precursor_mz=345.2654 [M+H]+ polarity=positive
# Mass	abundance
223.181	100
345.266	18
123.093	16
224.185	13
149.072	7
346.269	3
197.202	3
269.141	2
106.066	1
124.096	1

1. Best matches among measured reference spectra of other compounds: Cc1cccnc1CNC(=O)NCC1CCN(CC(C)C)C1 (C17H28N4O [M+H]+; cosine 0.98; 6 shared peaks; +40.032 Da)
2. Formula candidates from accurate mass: C20H32N4O (+1.5 ppm), C19H37ClN2O (-3.8 ppm), C15H32F4N4 (+5.3 ppm), C17H36N4OS (-8.3 ppm); 11 CHNOPSFCl formulas within 10 ppm
3. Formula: C20H32N4O
4. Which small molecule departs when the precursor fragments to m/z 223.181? C7H10N2
5. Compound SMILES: C1(CN2CCC(NC(=O)NCc3ncccc3C)CC2)CCCCC1
6. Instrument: Bruker timsTOF Pro 2
7. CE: 20 eV
8. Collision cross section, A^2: 190.0
